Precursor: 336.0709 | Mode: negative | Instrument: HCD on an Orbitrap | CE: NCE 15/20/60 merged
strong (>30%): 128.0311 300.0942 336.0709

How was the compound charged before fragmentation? [M+Cl]-. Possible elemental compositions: C11H22ClFNO3P (+1.7 ppm), C11H16FN5O2S (+2.1 ppm), C10H15N5O6 (-2.4 ppm), C16H13F2N3O (-3.9 ppm); 19 CHNOPSFCl formulas within 5 ppm. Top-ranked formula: C16H13F2N3O. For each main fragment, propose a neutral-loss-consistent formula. 300.0942 C16H12F2N3O-, 128.0311 C6H4F2N-. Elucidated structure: Cn1cc(NC(=O)Nc2ccc(F)c(F)c2)c2ccccc21.
